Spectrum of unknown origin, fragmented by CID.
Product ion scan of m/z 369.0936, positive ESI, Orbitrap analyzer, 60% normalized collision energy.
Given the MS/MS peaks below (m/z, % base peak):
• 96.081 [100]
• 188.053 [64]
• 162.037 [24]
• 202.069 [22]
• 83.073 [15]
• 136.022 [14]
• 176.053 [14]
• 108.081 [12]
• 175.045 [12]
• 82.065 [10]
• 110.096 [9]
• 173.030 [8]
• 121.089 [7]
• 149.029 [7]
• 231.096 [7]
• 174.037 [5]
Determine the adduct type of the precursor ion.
[M+H]+
What's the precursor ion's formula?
C16H21N2O4S2+
List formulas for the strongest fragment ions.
202.069 C12H12NS+, 188.053 C11H10NS+, 162.037 C9H8NS+, 96.081 C6H10N+, 83.073 C5H9N+
Annotate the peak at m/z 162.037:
C9H8NS+
Proposed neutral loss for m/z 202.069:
C4H9NO4S
Elemental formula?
C16H20N2O4S2
How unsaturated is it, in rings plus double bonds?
8
Which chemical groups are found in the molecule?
carboxylic acid; tertiary amine; benzene ring; piperidine; thiazole
SMILES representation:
O=C(O)CS(=O)(=O)CCN1CCC(c2nc3ccccc3s2)CC1
